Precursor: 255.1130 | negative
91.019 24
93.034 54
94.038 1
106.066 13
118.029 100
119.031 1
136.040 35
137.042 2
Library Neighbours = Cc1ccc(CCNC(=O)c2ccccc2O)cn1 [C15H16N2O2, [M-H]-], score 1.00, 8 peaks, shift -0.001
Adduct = [M-H-H2O]-
Neutral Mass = 274.1317
Candidate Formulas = C10H19ClN6O (-0.2 ppm), C11H22F3O2P (-0.4 ppm), C15H18N2O3 (-3.3 ppm), C13H17F3N2O (+5.6 ppm), C10H21F3N2OS (-6.7 ppm); 20 CHNOPSFCl formulas within 10 ppm
Formula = C15H18N2O3
Smiles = CC(=O)N1CC(C(=O)NC2CCc3c(O)cccc32)C1
Instrument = Bruker timsTOF Pro 2
Collision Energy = 40 eV
Ccs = 163.6
